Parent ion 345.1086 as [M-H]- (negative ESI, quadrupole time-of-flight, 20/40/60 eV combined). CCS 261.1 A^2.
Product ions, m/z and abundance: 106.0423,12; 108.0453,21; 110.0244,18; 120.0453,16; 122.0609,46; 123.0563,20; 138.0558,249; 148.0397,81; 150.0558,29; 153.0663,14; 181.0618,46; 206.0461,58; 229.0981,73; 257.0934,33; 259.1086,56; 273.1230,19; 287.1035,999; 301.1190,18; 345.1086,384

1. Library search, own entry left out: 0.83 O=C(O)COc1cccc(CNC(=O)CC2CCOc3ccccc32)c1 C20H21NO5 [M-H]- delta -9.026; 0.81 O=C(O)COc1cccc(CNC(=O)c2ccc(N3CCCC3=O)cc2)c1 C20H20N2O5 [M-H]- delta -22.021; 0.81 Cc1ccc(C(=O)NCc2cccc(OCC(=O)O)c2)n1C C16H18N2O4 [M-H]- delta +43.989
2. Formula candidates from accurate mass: C17H18N2O6 (-1.8 ppm), C10H18N8O4S (-3.7 ppm), C11H24Cl2N4O4 (-4.6 ppm), C12H20Cl2N8 (-8.4 ppm), C8H14F4N8O3 (+9.8 ppm); 91 CHNOPSFCl formulas within 10 ppm
3. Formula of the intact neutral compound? C17H18N2O6
4. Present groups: carboxylic acid; amide; benzene ring
5. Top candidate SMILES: c1ccc(CNC(=O)c2ncoc2C2CCCO2)cc1OCC(=O)O
